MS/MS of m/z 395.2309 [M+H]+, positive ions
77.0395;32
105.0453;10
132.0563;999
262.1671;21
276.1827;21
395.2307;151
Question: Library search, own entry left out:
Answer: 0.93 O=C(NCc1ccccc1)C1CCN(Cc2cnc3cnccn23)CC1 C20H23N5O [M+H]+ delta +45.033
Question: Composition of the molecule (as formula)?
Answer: C20H26N8O
Question: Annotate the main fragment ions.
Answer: 132.0563 C7H6N3+
Question: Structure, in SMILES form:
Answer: Cc1nc(C(=O)N(C)C)nc(N2CCC(NCc3cnn4ncccc34)C2)c1C
Question: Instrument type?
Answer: Bruker timsTOF Pro 2
Question: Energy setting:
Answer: stepped 20/40/60 eV
Question: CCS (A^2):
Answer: 183.7
